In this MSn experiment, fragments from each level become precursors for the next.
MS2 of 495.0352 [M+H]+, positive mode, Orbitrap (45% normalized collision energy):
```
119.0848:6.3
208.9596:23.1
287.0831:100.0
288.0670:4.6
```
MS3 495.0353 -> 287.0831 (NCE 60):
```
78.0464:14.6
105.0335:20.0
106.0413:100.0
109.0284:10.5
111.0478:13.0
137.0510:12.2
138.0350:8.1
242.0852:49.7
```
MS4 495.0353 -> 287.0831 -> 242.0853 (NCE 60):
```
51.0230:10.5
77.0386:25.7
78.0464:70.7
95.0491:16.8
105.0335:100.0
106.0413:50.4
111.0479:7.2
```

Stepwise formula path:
C24H17BrFN2O4+ -(C9H5BrO)-> C15H12FN2O3+ -(CHO2)-> C14H11FN2O+
Neutral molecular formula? C24H16BrFN2O4
Give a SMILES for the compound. O=C(O)Cc1ccc2oc(-c3ccc(NC(=O)C=Cc4ccc(Br)cc4)c(F)c3)nc2c1
